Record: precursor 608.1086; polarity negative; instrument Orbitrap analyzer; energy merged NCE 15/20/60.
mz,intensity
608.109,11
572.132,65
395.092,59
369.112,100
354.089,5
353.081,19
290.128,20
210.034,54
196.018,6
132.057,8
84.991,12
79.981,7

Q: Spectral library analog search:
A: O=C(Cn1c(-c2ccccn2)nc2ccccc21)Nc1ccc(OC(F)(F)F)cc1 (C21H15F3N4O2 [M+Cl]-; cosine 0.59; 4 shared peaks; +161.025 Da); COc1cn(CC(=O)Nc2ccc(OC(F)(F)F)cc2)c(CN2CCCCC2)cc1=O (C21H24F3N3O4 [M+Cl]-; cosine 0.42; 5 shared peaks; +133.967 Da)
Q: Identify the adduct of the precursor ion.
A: [M+Cl]-
Q: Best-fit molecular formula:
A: C25H22F3N7O4S
Q: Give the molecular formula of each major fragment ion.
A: 572.132 C25H21F3N7O4S-; 132.057 C7H6N3-; 84.991 CF3O-
Q: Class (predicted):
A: Organonitrogen compounds / Amines
Q: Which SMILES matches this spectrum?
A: CN(c1ccc(NC(=O)Nc2ccc(OC(F)(F)F)cc2)cc1)c1ccnc(Nc2cccc(S(N)(=O)=O)c2)n1
